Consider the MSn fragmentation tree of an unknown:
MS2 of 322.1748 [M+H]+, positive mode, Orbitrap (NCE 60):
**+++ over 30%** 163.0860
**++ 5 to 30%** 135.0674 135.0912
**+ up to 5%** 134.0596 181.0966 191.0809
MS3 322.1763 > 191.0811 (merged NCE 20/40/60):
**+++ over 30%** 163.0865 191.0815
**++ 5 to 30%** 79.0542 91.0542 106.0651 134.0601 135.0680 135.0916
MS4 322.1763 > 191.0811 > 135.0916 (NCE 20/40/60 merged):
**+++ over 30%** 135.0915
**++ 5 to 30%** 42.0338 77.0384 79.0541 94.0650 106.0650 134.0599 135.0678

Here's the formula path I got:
C16H24N3O4+ -(C6H13NO2)-> C10H11N2O2+ -(C2O2)-> C8H11N2+
1. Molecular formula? C16H23N3O4
2. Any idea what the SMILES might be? n1(CC(=O)NC(CC(C)C)C(=O)O)nc2c(cc1=O)CCCC2
